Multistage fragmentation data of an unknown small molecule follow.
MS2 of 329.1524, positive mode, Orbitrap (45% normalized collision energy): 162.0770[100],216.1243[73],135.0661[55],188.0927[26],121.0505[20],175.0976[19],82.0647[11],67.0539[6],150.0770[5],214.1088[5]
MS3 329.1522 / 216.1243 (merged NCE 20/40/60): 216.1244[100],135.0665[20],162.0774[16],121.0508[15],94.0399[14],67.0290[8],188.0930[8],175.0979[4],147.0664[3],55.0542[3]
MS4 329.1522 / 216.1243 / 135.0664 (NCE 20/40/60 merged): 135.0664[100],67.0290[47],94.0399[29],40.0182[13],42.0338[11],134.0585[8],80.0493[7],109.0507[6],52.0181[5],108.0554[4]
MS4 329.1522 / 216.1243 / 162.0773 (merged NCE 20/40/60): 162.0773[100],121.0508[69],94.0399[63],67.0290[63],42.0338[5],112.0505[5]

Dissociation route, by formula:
C16H18FN6O+, minus C5H4FNO gives C11H14N5+, minus C5H7N gives C6H7N4+
C16H18FN6O+, minus C5H4FNO gives C11H14N5+, minus C4H6 gives C7H8N5+
adduct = [M+H]+
formula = C16H17FN6O
smiles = Cc1nnc2c(N3CCC(COc4ccc(F)cn4)C3)nccn12
